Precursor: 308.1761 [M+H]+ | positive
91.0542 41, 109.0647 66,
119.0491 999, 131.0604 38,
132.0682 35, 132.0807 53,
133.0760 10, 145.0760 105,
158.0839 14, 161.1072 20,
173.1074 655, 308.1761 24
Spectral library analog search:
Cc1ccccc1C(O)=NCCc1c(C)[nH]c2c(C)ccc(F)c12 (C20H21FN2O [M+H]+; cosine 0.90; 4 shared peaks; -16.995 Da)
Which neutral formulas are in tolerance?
C19H21N3O (+1.2 ppm), C11H22F5N3O (+1.7 ppm), C11H25N5O3S (+3.3 ppm), C17H26NO2P (-4.2 ppm), C18H26ClNO (-4.8 ppm); 9 CHNOPSFCl formulas within 5 ppm
From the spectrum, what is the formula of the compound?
C19H21N3O
Major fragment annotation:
173.1074 C11H13N2+, 145.0760 C9H9N2+, 132.0807 C9H10N+, 132.0682 C8H8N2+, 131.0604 C8H7N2+, 119.0491 C8H7O+, 91.0542 C7H7+
Identify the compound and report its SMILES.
CCCn1c(CNC(=O)c2cccc(C)c2)nc2ccccc21
Which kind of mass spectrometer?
Orbitrap ID-X
Energy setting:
45% (normalized)
